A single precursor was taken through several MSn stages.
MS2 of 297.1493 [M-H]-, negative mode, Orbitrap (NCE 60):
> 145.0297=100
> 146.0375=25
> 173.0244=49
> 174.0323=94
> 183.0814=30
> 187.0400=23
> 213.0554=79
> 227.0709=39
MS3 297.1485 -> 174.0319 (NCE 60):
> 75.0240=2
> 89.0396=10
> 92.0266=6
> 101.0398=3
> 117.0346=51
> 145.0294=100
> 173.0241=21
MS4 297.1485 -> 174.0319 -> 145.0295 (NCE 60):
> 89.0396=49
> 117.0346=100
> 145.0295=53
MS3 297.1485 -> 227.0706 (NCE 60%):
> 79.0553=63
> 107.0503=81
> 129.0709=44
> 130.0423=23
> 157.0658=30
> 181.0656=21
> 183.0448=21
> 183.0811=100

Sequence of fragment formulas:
C19H21O3- -(C9H15)-> C10H6O3- -(CHO)-> C9H5O2-
C19H21O3- -(C5H10)-> C14H11O3-
{"formula": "C19H22O3", "class": "Terpene lactones", "smiles": "CC(C)=CCCC(C)=CCc1c(O)ccc2ccc(=O)oc12", "name": "8-geranylumbelliferone", "reported_from": "Atalantia buxifolia, Boronia lanceolata, Boronia inornata"}
